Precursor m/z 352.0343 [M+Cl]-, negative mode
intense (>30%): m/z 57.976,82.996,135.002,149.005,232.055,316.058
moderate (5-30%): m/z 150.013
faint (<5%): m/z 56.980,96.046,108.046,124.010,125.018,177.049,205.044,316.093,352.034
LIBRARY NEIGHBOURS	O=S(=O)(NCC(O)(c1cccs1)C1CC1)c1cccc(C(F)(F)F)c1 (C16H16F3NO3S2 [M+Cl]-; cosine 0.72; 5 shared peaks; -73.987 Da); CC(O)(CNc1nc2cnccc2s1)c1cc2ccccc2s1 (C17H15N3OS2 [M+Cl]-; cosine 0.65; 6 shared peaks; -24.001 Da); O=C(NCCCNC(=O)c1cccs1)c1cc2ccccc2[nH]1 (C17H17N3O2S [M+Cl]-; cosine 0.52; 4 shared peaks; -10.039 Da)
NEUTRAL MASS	317.0657
CANDIDATE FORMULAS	C10H7F4N7O (+0.2 ppm), C15H15N3OS2 (-2.4 ppm), C10H15F3NO5P (+2.9 ppm), C13H6F3N7 (+3.9 ppm); 34 CHNOPSFCl formulas within 5 ppm
FORMULA	C15H15N3OS2
FRAGMENTS	316.058 C15H14N3OS2-; 232.055 C11H10N3OS-; 149.005 C6H3N3S-; 135.002 C6H3N2S-; 82.996 C4H3S-
NEUTRAL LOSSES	ClH (hydrogen chloride) to 316.058
GROUPS	alcohol; pyridine; thiophene; thiazole
SMILES	OC(CNc1nc2cnccc2s1)(c1cccs1)C1CC1
INSTRUMENT	Orbitrap ID-X, MSn scans merged into one pseudo-MS2
COLLISION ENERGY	stepped or merged NCE 15/20/40/60
